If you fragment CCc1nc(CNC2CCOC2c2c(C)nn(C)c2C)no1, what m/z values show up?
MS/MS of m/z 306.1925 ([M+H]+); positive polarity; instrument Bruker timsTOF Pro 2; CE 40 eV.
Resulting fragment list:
98.0611 = 18% "C5H8NO+"
111.0924 = 28% "C6H11N2+"
112.0512 = 8% "C4H6N3O+"
123.0925 = 100% "C7H11N2+"
137.1082 = 13% "C8H13N2+"
140.0818 = 6% "C6H10N3O+"
147.0929 = 11% "C9H11N2+"
149.1080 = 12% "C9H13N2+"
151.0877 = 18% "C8H11N2O+"
162.1036 = 16% "C9H12N3+"
165.1272 = 7%
179.1186 = 8% "C10H15N2O+"
